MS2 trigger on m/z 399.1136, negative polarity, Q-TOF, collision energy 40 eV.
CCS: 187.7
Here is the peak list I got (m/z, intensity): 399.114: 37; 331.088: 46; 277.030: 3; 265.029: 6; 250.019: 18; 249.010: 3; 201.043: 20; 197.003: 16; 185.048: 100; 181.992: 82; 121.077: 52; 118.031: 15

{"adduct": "[M-H]-", "formula": "C19H20N4O4S", "smiles": "O=C(Nc1ccc(S(=O)(=O)N2CCC(c3ncc[nH]3)CC2)cc1)c1ccco1"}
